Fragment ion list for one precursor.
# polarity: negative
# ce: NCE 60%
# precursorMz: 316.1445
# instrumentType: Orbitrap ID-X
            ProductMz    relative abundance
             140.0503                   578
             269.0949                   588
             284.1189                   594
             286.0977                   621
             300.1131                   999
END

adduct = [M-H]-
neutral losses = CH4O (methanol) to 284.1189
formula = C20H19N3O
class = Substituted pyrroles
name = Obatoclax
smiles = COc1cc(=C2C=c3ccccc3=N2)[nH]c1=Cc1[nH]c(C)cc1C
